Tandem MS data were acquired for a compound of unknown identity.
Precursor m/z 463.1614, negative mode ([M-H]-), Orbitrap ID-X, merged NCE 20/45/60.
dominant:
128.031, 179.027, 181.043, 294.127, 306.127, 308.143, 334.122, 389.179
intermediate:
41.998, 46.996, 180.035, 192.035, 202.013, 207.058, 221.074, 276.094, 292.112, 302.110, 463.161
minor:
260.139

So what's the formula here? C22H26F2N4O3S
Resolved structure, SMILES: O=C(CSc1nc(=O)n(CCN2CCOCC2)c2c1CCCC2)Nc1ccc(F)c(F)c1
